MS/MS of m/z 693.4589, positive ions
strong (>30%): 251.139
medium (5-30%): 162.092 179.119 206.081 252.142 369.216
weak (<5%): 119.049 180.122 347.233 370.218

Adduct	[2M+H]+
Formula	C20H30N2O3
Fragments	251.139 C13H19N2O3+; 206.081 C11H12NO3+; 179.119 C10H15N2O+
Name	3-{[2-(cycloheptyloxy)propanamido]methyl}-N,N-dimethylbenzamide
Smiles	c1ccc(CNC(=O)C(C)OC2CCCCCC2)cc1C(=O)N(C)C
Instrument	Bruker timsTOF Pro 2
Collision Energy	40 eV
Ccs	271.1
